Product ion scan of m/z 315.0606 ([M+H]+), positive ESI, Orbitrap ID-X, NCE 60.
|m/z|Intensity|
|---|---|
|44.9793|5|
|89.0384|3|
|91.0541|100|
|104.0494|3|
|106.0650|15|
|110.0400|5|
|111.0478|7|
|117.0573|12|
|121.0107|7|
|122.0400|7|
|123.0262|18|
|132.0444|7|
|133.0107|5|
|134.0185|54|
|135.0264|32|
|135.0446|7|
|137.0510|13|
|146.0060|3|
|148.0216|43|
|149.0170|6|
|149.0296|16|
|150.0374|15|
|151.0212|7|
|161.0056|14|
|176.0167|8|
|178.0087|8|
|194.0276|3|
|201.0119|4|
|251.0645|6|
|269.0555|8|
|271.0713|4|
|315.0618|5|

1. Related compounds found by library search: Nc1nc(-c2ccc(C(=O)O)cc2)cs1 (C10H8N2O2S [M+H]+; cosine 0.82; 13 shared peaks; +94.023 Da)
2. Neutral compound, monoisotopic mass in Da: 314.0525
3. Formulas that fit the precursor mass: C18H15ClOS (+0.3 ppm), C13H12F2N2O3S (-1.1 ppm), C14H5F3N6 (+1.7 ppm), C16H11FN2O2S (+2.5 ppm), C21H8F2O (-3.2 ppm); 42 CHNOPSFCl formulas within 5 ppm
4. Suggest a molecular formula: C16H11FN2O2S
5. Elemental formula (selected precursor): C16H12FN2O2S+
6. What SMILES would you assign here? O=C(O)c1cccc(-c2csc(Nc3ccccc3F)n2)c1
7. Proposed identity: NF-kappaBeta activator 1
